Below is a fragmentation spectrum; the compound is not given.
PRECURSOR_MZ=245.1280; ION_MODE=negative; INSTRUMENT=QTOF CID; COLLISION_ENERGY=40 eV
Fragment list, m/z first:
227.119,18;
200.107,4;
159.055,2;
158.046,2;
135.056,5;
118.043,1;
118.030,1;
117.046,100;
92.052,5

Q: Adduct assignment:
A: [M-H]-
Q: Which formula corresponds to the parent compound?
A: C14H18N2O2
Q: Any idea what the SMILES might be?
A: NC(=O)c1ccccc1NC(=O)CC1CCCC1
